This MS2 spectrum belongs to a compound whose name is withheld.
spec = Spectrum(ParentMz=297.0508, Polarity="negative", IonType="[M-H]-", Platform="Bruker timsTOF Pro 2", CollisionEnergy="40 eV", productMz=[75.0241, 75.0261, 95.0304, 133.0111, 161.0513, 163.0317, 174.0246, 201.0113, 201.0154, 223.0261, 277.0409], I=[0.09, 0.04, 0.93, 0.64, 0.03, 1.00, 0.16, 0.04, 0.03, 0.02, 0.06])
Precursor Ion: C16H10FN2OS-
Formula: C16H11FN2OS
Rdbe: 12
Smiles: O=C(Nc1nc(-c2ccccc2)cs1)c1ccccc1F
